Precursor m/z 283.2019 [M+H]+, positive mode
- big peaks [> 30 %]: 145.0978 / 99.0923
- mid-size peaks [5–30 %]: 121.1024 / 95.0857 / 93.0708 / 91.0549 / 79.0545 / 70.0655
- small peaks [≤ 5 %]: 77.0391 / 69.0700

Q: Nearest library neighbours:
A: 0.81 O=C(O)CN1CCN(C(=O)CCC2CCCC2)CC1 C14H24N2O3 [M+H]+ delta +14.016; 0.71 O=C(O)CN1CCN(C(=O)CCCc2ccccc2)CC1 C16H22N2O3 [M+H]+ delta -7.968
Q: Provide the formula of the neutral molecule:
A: C15H26N2O3
Q: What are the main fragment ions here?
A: 145.0978 C6H13N2O2+; 99.0923 C5H11N2+; 93.0708 C7H9+
Q: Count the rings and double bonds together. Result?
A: 4
Q: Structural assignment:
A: N1(C(=O)CCC2CCCCC2)CCN(CC(=O)O)CC1
Q: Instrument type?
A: Bruker timsTOF Pro 2
Q: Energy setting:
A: 40 eV
Q: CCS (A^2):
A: 181.0
